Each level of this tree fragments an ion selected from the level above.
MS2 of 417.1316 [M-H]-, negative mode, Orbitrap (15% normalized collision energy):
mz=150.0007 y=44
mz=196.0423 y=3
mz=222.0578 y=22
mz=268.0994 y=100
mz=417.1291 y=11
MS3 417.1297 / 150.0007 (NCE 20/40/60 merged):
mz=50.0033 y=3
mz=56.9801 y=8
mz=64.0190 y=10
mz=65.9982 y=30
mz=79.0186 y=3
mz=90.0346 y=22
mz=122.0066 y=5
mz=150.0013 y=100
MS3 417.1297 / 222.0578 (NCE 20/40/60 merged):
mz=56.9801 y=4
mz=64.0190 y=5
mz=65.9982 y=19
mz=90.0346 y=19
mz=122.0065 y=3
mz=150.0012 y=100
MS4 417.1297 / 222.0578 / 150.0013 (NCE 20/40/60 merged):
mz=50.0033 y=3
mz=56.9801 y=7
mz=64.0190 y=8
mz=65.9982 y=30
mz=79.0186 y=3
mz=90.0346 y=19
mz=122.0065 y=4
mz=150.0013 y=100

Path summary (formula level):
C21H25N2O3S2-, minus C14H21NO2S gives C7H4NOS-
C21H25N2O3S2-, minus C10H13NOS gives C11H12NO2S-, minus C4H8O gives C7H4NOS-
{"formula": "C21H26N2O3S2", "smiles": "N(C(=S)NCc1ccccc1)c1sc2c(c1C(=O)OCC)CC(C)(CC)OC2", "name": "ethyl 2-(benzylcarbamothioylamino)-5-ethyl-5-methyl-4,7-dihydrothieno[2,3-c]pyran-3-carboxylate"}
